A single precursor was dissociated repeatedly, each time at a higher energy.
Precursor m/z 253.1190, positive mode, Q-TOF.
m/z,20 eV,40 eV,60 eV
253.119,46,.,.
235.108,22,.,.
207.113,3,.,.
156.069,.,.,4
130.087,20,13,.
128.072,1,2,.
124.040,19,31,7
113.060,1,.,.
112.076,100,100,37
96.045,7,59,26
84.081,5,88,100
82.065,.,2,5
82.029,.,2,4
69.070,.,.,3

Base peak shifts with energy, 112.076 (C6H10NO+) first, then 84.081 (C5H10N+) at the top of the ramp.
Q: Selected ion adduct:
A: [M+H]+
Q: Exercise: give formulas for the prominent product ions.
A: 235.108 C12H15N2O3+, 130.087 C6H12NO2+, 124.040 C6H6NO2+, 112.076 C6H10NO+, 96.045 C5H6NO+, 84.081 C5H10N+
Q: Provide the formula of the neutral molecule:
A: C12H16N2O4
Q: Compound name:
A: 1-[2-(5-methyl-1,2-oxazol-3-yl)acetyl]piperidine-3-carboxylic acid
Q: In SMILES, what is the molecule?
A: Cc1cc(CC(=O)N2CCCC(C(=O)O)C2)no1
